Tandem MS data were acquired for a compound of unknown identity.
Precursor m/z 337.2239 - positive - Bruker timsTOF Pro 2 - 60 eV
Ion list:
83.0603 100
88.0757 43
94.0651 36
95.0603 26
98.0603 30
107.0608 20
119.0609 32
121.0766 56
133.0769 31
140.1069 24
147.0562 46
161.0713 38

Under [M+H]+, neutral M equals 337.2239 - 1.0073 = 336.2166 Da.
Formula: C17H28N4O3, +1.4 ppm, RDBE 6 (one of 19 candidates at 10 ppm).
Annotated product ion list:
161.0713 C9H9N2O+, loss of C8H20N2O2
147.0562 C8H7N2O+, loss of C9H22N2O2
121.0766 C7H9N2+, loss of C10H20N2O3
88.0757 C4H10NO+, loss of C13H19N3O2
83.0603 C4H7N2+, loss of C13H22N2O3
Fragment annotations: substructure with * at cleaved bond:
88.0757 *N(CC)CCO
83.0603 *c1cncn1C
Best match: CCCN1C(=O)CCC(C(=O)N(CC)CCO)C1c1cncn1C [C17H28N4O3]
Mirror-image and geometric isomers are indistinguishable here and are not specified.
